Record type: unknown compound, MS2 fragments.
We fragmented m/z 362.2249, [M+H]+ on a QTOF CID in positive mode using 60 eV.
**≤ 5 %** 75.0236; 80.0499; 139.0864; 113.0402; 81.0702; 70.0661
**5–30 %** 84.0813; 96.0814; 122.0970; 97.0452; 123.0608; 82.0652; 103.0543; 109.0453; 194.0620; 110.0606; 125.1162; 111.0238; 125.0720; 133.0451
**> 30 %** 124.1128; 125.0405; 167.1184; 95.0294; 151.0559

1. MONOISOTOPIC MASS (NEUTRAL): 361.2166
2. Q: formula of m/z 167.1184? C9H15N2O+
3. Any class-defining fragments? 84.0813 = tetrahydropyridinium (piperidine type)
4. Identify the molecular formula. C20H28FN3O2
5. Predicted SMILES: O=C(NC1CCN(C2CC2)CC1)N1CCC(Oc2ccc(F)cc2)CC1
